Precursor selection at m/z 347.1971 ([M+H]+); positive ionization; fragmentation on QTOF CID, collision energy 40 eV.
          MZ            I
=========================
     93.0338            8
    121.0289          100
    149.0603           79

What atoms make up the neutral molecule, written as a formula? C19H26N2O4
Canonical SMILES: CCOc1ccc(C(=O)N2CCC(NC(=O)C3CCCO3)CC2)cc1
